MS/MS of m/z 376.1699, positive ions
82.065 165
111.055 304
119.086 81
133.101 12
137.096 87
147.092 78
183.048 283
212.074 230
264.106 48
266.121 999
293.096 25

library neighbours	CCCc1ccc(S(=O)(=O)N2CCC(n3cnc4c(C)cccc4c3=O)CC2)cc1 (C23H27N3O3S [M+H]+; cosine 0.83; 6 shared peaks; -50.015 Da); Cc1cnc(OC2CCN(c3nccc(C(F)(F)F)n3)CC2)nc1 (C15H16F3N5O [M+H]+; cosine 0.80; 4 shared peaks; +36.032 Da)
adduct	[M+H]+
neutral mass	375.1617
candidate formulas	C17H19F2N7O (+1.9 ppm), C19H25N3O3S (+2.6 ppm), C17H22FN7S (-4.1 ppm), C15H25N3O8 (-4.1 ppm), C19H25F4NS (-4.7 ppm); 44 CHNOPSFCl formulas within 5 ppm
formula	C19H25N3O3S
precursor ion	C19H26N3O3S+
groups	sulfonamide; benzene ring; piperidine; pyrimidine
smiles	Cc1cnc(OC2CCN(S(=O)(=O)c3c(C)cc(C)cc3C)CC2)nc1
instrument	Orbitrap ID-X
collision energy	20% (normalized)
